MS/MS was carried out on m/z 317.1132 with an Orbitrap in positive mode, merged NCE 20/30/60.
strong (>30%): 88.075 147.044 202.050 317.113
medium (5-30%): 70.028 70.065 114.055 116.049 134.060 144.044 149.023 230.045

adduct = [M+H]+
formula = C16H16N2O5
smiles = O=C(Cc1cc(-c2ccc3c(c2)OCO3)on1)N1CCOCC1
